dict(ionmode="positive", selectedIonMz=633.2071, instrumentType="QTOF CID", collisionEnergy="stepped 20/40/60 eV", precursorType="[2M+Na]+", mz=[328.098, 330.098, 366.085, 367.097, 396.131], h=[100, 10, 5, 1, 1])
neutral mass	305.1086
formula	C16H19NO3S
fragments	328.098 C16H19NNaO3S+
